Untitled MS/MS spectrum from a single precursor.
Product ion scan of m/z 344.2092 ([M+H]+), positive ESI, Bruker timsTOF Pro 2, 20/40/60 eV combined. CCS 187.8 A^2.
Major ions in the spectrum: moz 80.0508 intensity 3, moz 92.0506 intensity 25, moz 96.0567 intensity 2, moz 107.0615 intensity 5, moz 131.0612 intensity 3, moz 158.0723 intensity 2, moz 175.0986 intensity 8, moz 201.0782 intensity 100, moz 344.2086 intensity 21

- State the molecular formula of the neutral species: C18H25N5O2
- Proposed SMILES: c1cnn(Cc2ccccn2)c1NC(=O)NC1CC(C)(C)OC1(C)C
